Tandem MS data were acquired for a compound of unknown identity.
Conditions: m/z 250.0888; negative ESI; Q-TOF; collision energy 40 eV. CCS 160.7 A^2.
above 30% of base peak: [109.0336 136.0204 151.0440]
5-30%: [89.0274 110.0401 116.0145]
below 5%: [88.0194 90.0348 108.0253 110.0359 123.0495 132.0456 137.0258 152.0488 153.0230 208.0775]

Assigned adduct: [M-H]-. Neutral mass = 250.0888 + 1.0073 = 251.0961 Da.
My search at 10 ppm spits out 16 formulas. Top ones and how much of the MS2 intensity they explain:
C13H14FNO3 +1.2 ppm, 98%
C16H13NO2 +5.8 ppm, 64%
C6H11F2N7O2 +7.4 ppm, 98%
C8H17N3O4S +8.4 ppm, 87%
C11H11F2N5 -8.7 ppm, 62%
Both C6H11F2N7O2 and C13H14FNO3 rationalize the MS/MS pattern to the same extent, and the correct formula is C13H14FNO3 (+1.2 ppm, RDBE 7).
Annotated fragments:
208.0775 C11H11FNO2-, loss of ketene (C2H2O)
151.0440 C8H6FNO-, loss of C5H7O2
136.0204 C7H3FNO-, loss of C6H10O2
116.0145 C7H2NO-, loss of C6H11FO2
109.0336 C6H4FN-, loss of C7H9O3
89.0274 C6H3N-, loss of C7H10FO3
88.0194 C6H2N-, loss of C7H11FO3
Interpreted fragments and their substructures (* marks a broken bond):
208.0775 *Nc1ccc(F)c(C(=O)OCC2CC2)c1
151.0440 *c1cc(NC(C)=O)ccc1F
109.0336 *Nc1ccc(F)c(*)c1
Annotation: CC(=O)Nc1ccc(F)c(C(=O)OCC2CC2)c1, C13H14FNO3
